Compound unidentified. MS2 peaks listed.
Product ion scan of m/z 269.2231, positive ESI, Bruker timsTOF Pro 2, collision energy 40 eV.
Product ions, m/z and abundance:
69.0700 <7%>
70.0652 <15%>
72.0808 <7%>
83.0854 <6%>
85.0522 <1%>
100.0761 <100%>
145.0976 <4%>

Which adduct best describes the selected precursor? [M+H]+. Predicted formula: C15H28N2O2. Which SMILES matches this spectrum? CCCCC(NC(=O)C1CN(C)CCO1)C1CCC1.
